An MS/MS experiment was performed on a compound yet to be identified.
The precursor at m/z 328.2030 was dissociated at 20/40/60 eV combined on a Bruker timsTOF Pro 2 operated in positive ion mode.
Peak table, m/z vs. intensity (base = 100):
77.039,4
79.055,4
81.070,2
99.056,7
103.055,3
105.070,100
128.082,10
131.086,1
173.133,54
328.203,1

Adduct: [M+H]+
Formula: C19H25N3O2
Smiles: CCc1nnc(CNC(=O)C2(c3ccccc3C)CCCCC2)o1
